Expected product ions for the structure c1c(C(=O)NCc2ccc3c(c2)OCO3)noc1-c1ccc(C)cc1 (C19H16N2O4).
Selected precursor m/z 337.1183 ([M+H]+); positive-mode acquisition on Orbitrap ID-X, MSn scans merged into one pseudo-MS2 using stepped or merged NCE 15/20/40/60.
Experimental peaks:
51.023	478
77.038	376
79.054	99
91.054	33
95.049	117
103.054	50
105.033	110
105.045	43
115.054	23
119.049	90
130.065	33
135.044	999
143.073	24
144.081	124
204.065	45
215.082	111
